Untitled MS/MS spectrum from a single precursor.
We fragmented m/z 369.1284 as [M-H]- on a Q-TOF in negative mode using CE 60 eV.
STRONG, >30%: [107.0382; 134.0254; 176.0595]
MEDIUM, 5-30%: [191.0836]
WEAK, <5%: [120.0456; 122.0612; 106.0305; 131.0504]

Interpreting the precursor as [M-H]- gives M = 369.1284 + 1.0073, i.e. 370.1357 Da.
Formula: C20H22N2O3S, +1.5 ppm, RDBE 11 (one of 104 candidates at 10 ppm).
Interpreting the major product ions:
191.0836 C10H11N2O2-, loss of C10H10OS
176.0595 C9H8N2O2-, loss of C11H13OS
134.0254 C7H4NO2-, loss of C13H17NOS
120.0456 C7H6NO-, loss of C13H15NO2S
107.0382 C6H5NO-, loss of C14H16NO2S
For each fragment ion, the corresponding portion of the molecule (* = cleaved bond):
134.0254 *Oc1ccc(NC(*)=O)cc1
120.0456 *Nc1ccc(OC)cc1
107.0382 *Nc1ccc(O*)cc1
Output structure COc1ccc(NC(=O)C2CSCN2C(=O)Cc2cccc(C)c2)cc1, formula C20H22N2O3S.
